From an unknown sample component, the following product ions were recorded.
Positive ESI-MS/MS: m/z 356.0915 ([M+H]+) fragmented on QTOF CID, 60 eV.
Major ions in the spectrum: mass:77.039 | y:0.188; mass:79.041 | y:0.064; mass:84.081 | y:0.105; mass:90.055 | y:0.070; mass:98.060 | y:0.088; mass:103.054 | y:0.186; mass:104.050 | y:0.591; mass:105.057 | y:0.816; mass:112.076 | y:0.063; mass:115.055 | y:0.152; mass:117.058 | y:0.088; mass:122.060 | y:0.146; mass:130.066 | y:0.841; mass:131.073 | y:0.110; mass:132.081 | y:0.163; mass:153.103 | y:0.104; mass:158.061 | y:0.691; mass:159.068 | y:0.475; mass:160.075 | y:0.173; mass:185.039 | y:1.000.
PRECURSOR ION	C14H18N3O6S+
FRAGMENTS	185.039 C7H9N2O2S+, 160.075 C10H10NO+, 159.068 C10H9NO+, 158.061 C10H8NO+, 130.066 C9H8N+, 105.057 C7H7N+, 104.050 C7H6N+, 77.039 C6H5+
FORMULA	C14H17N3O6S
GROUPS	carboxylic acid, amide, lactam, sulfonamide, benzene ring
NAME	2-{N-methyl-1-[5-oxo-1-(3-sulfamoylphenyl)pyrrolidin-3-yl]formamido}acetic acid
SMILES	O=C1CC(C(=O)N(C)CC(=O)O)CN1c1cccc(S(N)(=O)=O)c1
